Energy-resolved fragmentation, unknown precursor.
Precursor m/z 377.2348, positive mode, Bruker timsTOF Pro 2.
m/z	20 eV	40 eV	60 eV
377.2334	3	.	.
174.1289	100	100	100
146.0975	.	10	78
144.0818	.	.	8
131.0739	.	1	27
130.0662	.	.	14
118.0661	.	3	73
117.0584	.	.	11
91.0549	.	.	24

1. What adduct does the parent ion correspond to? [M+H]+
2. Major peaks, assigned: 174.1289 C12H16N+, 146.0975 C10H12N+, 131.0739 C9H9N+, 130.0662 C9H8N+, 118.0661 C8H8N+, 117.0584 C8H7N+, 91.0549 C7H7+
3. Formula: C23H28N4O
4. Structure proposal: CC(C(=O)Nc1cccc(C#N)c1)N(C)Cc1ccccc1N1CCCCC1
5. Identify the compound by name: N-(3-cyanophenyl)-2-[methyl({[2-(piperidin-1-yl)phenyl]methyl})amino]propanamide
